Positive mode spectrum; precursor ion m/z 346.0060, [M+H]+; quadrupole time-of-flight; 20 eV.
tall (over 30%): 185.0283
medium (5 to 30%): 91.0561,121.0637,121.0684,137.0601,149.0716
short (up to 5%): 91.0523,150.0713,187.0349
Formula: C14H13Cl2NO3S
Smiles: N(c1cccc(Cl)c1Cl)S(=O)(=O)c1ccc(OC)c(C)c1
Name: N-(2,3-dichlorophenyl)-4-methoxy-3-methylbenzene-1-sulfonamide
